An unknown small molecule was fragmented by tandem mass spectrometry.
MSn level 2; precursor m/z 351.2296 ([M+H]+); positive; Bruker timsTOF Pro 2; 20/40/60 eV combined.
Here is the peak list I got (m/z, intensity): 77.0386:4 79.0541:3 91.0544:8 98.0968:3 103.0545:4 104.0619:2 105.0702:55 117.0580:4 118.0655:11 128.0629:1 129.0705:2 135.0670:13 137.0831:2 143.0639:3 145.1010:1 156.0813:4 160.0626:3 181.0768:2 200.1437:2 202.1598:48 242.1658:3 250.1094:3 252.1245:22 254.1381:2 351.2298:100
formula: C20H26N6
smiles: c1cccc(CNc2ccc3nnc(C)n3n2)c1CN1CCCC(C)C1
name: 3-methyl-N-({2-[(3-methylpiperidin-1-yl)methyl]phenyl}methyl)-[1,2,4]triazolo[4,3-b]pyridazin-6-amine
